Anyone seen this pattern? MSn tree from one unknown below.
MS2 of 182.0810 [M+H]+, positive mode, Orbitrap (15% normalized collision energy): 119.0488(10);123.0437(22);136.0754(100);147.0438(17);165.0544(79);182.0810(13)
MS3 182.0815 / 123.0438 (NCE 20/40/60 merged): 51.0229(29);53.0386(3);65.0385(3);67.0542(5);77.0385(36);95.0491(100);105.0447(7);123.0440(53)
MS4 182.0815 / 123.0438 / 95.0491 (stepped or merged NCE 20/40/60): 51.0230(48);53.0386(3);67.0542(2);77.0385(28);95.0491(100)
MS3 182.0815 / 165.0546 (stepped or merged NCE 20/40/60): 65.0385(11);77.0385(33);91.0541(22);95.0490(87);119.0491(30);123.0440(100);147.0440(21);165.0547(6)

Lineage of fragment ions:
C9H12NO3+, minus C2H5NO gives C7H7O2+, minus CO gives C6H7O+
C9H12NO3+, minus H3N gives C9H9O3+
- Which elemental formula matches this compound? C9H11NO3
- What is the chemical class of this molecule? Carboxylic acids and derivatives / Amino acids, peptides, and analogues
- Compound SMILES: NC(Cc1ccc(O)cc1)C(=O)O
- Substance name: L-tyrosine
